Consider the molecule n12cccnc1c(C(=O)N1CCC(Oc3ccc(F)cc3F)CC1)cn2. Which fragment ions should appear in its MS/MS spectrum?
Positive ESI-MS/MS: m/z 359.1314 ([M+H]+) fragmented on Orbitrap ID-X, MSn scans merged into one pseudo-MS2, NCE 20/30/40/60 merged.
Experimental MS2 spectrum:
52.0182,2;56.0495,6;64.0181,16;67.0290,2;81.0447,4;82.0287,4;91.0290,6;97.0396,7;108.0556,6;109.0396,9;118.0399,8;136.0506,4;146.0349,100;164.0456,32;359.1318,8
